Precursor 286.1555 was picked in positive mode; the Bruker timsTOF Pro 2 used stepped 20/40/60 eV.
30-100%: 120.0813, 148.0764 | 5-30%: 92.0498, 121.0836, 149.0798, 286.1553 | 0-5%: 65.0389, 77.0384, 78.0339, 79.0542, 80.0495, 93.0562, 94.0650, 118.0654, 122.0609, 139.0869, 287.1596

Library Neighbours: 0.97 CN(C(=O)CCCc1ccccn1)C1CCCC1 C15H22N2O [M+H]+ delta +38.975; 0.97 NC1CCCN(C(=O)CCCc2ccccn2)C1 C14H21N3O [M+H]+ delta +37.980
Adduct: [M+H]+
Candidate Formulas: C10H25Cl2N5 (-1.7 ppm), C16H19N3O2 (+1.7 ppm), C13H23ClF3N (+3.9 ppm), C11H25FNO4P (-8.1 ppm); 20 CHNOPSFCl formulas within 10 ppm
Formula: C16H19N3O2
Precursor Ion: C16H20N3O2+
Fragments: 148.0764 C9H10NO+, 139.0869 C7H11N2O+, 120.0813 C8H10N+, 92.0498 C6H6N+, 78.0339 C5H4N+
Smiles: O=C(CCCc1ccccn1)NCc1cccc(CO)n1
